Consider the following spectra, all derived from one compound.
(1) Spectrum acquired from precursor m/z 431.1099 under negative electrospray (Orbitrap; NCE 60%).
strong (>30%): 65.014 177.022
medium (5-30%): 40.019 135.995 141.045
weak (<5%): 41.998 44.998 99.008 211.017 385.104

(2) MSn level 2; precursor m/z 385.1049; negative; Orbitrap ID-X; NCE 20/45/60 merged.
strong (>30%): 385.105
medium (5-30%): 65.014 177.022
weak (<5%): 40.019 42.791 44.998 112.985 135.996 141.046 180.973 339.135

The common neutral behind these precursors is 386.1117 from 431.1099 as [M+HCOO]-, 386.1122 from 385.1049 as [M-H]-.
Elemental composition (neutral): C17H18ClF3N4O. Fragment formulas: from the [M+HCOO]- precursor, 141.045 C9H5N2-, 65.014 C3HN2-, 40.019 C2H2N-. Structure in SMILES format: O=C(NCC1CCN(CC(F)(F)F)C1)c1cc(-c2ccccc2Cl)n[nH]1.
